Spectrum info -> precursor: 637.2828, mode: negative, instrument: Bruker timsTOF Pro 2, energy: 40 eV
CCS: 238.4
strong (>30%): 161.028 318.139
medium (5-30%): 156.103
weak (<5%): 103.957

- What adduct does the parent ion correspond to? [2M-H]-
- What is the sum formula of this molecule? C14H25NO5S
- Main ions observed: 161.028 C6H9O3S-; 156.103 C8H14NO2-; 103.957 C2O3S-
- Which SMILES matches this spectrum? CC(C)(C)S(=O)(=O)CC(=O)N1CCCC(CCC(=O)O)C1
